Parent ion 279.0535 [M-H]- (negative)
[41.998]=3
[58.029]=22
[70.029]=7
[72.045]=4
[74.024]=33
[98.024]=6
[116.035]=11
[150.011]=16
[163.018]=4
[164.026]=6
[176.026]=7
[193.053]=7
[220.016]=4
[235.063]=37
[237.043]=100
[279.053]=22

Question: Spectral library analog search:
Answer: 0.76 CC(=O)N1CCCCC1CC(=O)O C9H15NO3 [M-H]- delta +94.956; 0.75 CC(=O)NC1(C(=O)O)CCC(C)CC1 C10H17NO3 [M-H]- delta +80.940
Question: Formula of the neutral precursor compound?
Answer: C13H13ClN2O3
Question: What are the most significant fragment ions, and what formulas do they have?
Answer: 237.043 C11H10ClN2O2-, 235.063 C12H12ClN2O-, 193.053 C10H10ClN2-, 176.026 C10H7ClN-, 150.011 C8H5ClN-, 116.035 C4H6NO3-, 74.024 C2H4NO2-, 58.029 C2H4NO-
Question: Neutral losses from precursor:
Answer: C2H2O (ketene) to 237.043, CO2 (carbon dioxide) to 235.063
Question: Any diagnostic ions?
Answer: 74.024 = glycinate
Question: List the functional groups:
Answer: carboxylic acid; amide; benzene ring; indole; aryl chloride
Question: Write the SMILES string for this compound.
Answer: CC(=O)NC(Cc1c[nH]c2c(Cl)cccc12)C(=O)O
Question: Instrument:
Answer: Orbitrap ID-X
Question: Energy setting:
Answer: NCE 30%
